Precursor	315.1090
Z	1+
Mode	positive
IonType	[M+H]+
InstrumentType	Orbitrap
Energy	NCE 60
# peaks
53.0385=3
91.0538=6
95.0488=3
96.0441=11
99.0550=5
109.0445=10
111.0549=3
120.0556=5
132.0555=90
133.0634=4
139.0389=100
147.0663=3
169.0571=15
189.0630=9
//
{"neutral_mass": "314.1015", "formula": "C15H14N4O4", "fragments": "147.0663 C7H7N4+; 139.0389 C7H7O3+; 133.0634 C7H7N3+; 132.0555 C7H6N3+; 120.0556 C6H6N3+; 95.0488 C6H7O+; 53.0385 C4H5+", "groups": "amide; pyridine", "smiles": "c1cccn2c(CNC(=O)COc3coc(C)cc3=O)nnc12"}
